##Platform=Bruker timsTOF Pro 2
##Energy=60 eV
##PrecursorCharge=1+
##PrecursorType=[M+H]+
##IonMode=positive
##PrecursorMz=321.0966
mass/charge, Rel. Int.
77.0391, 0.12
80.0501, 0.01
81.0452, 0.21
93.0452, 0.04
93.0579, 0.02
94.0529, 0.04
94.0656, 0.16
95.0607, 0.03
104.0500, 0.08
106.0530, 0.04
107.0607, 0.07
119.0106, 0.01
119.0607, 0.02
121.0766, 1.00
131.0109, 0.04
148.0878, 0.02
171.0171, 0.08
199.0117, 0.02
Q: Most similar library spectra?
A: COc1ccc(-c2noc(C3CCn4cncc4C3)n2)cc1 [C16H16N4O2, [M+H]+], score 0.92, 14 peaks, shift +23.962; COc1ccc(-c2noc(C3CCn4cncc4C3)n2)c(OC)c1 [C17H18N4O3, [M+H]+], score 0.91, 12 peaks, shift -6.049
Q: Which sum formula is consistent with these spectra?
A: C15H11F3N4O
Q: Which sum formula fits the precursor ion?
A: C15H12F3N4O+
Q: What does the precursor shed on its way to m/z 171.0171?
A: C8H10N2O
Q: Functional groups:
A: benzene ring; imidazole; aryl fluoride
Q: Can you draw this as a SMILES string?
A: Fc1cc(-c2noc(C3CCn4cncc4C3)n2)cc(F)c1F
